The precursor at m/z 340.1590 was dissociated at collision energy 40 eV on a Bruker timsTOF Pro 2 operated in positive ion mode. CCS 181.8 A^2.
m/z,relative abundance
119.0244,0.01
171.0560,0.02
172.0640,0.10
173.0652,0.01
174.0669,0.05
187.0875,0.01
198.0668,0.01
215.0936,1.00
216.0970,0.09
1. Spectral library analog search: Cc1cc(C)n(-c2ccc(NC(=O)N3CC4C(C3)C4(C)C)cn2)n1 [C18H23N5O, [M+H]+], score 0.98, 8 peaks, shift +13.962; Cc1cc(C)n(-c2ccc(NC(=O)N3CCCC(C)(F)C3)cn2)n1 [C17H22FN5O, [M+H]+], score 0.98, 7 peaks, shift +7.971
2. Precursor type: [M+H]+
3. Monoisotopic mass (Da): 339.1507
4. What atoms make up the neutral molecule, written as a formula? C15H19F2N5O2
5. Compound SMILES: Cc1cc(C)n(-c2ccc(NC(=O)N(CCO)CC(F)F)cn2)n1
